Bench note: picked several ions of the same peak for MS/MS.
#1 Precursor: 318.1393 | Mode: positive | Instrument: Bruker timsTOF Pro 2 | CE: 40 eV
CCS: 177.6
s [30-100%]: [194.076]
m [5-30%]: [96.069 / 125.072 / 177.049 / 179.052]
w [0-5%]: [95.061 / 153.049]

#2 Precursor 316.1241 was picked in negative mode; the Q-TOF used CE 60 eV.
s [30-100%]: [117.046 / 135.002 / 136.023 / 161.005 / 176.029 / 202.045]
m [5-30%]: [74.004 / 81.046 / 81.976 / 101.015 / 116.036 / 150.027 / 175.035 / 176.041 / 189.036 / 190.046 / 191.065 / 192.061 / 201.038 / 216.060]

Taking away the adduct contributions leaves 317.1320 from 318.1393 as [M+H]+, 317.1314 from 316.1241 as [M-H]-.
{"formula": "C15H19N5OS", "fragments": "from the [M+H]+ precursor, 194.076 C9H12N3S+, 177.049 C9H9N2S+, 125.072 C6H9N2O+, 96.069 C5H8N2+, 95.061 C5H7N2+", "smiles": "n1ccc(C(CO)Nc2nc(C)nc3sc(CC)cc23)n1C"}
